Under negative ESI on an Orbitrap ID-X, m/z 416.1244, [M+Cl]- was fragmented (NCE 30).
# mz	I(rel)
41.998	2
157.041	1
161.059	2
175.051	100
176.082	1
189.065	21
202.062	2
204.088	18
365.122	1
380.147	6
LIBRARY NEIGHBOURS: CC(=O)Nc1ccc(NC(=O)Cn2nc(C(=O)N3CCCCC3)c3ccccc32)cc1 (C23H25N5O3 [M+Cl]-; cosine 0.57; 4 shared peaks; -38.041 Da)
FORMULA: C18H19N7O3
FRAGMENTS: 380.147 C18H18N7O3-; 204.088 C9H10N5O-
SMILES: COc1ccc(NC(=O)NCc2cccc(C(N)=O)c2)cc1-n1nnnc1C
